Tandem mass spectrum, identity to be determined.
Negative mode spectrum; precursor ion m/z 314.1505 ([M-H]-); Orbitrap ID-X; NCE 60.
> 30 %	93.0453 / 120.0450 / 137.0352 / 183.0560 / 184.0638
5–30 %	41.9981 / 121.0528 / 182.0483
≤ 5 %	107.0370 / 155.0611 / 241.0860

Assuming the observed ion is [M-H]-, M is 314.1505 + 1.0073 = 315.1578 Da.
Q: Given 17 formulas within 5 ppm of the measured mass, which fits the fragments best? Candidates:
C9H25N5O5S +0.4 ppm, 56%
C17H21N3O3 -1.6 ppm, 100%
C11H22N7O2P +1.6 ppm, 65%
C10H18FN9O2 +3.3 ppm, 98%
Formula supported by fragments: C17H21N3O3, -1.6 ppm, RDBE 9.
Formulas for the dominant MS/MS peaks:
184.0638 C11H8N2O-, loss of C6H12NO2
183.0560 C11H7N2O-, loss of C6H13NO2
120.0450 C7H6NO-, loss of C10H14N2O2
93.0453 C5H5N2-, loss of C12H15NO3
41.9981 CNO-, loss of C16H20N2O2; cyanate
Candidate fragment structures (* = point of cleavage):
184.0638 *Oc1ccc(Nc2ncccc2*)cc1
183.0560 *Oc1ccc(Nc2ncccc2*)cc1
120.0450 *COc1ccc(N*)cc1
93.0453 *Nc1ncccc1*
Best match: CCOc1ccc(Nc2ncccc2C(=O)NCC(C)O)cc1 [C17H21N3O3]
Stereochemistry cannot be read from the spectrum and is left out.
